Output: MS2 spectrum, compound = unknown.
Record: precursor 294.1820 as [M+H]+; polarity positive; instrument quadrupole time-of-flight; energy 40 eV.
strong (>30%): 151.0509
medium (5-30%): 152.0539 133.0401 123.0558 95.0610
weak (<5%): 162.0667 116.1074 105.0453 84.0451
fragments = 151.0509 C7H7N2O2+, 133.0401 C7H5N2O+, 95.0610 C5H7N2+
formula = C15H23N3O3
groups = urea, pyridine
smiles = CCOc1ncc(C)cc1NC(=O)N1CCCOC(C)C1
